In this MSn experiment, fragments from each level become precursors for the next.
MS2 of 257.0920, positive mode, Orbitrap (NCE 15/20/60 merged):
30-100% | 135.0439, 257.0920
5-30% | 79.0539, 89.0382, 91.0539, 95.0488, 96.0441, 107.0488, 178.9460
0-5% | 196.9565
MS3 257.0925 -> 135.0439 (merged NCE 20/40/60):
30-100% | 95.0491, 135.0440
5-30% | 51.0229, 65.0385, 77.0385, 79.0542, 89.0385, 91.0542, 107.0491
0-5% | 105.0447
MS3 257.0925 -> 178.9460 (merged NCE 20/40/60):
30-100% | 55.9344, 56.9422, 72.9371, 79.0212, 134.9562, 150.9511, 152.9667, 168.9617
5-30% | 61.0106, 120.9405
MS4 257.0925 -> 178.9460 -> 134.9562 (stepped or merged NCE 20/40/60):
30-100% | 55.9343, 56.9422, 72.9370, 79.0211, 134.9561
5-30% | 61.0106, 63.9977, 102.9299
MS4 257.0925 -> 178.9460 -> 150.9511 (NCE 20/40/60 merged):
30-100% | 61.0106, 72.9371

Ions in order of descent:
C14H13N2O3+ -(C6H6N2O)-> C8H7O2+
Question: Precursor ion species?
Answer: [M+H]+
Question: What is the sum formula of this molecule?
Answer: C14H12N2O3
Question: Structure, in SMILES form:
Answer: C(=O)(NCc1cccc(C(=O)O)c1)c1ccccn1
